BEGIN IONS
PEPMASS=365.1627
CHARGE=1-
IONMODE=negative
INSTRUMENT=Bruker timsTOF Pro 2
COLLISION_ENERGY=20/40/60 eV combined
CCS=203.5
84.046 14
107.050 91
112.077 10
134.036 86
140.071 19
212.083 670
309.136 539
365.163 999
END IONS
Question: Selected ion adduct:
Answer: [M-H]-
Question: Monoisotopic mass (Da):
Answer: 366.1692
Question: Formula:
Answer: C20H22N4O3
Question: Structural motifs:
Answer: amide, benzene ring, pyridine, pyrrolidine
Question: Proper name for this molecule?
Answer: N-(6-benzamidopyridin-3-yl)-1-propanoylpyrrolidine-3-carboxamide
Question: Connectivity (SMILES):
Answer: CCC(=O)N1CCC(C(=O)Nc2ccc(NC(=O)c3ccccc3)nc2)C1
